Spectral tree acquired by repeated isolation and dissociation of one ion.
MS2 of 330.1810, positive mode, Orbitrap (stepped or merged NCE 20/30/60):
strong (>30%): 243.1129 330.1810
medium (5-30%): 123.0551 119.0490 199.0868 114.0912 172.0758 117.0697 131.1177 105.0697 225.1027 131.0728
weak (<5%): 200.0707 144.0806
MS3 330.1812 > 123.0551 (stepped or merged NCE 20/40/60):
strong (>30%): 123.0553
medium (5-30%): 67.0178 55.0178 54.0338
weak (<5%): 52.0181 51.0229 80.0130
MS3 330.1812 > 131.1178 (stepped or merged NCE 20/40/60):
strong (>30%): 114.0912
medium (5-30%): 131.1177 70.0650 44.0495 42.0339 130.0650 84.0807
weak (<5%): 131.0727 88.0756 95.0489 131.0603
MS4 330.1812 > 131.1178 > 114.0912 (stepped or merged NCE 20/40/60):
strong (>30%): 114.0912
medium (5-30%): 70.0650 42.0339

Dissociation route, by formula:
C18H24N3O3+ -(C12H17NO2)-> C6H7N2O+
C18H24N3O3+ -(C12H9NO2)-> C6H15N2O+ -(H3N)-> C6H12NO+
What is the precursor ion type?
[M+H]+
Assigned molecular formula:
C18H23N3O3
2D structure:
Cc1ccc(-c2cc(CC(=O)NCCN3CCOCC3)no2)cc1
